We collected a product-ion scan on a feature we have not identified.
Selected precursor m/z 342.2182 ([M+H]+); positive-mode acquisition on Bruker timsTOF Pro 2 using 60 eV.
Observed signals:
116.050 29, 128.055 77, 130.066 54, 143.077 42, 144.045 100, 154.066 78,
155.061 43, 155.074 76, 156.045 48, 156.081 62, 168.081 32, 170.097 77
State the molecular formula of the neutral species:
C20H27N3O2
Proposed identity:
1-(cyclopropylmethyl)-N-[2-(1,4-oxazepan-4-yl)ethyl]-1H-indole-2-carboxamide
Translate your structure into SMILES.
O=C(NCCN1CCCOCC1)c1cc2ccccc2n1CC1CC1
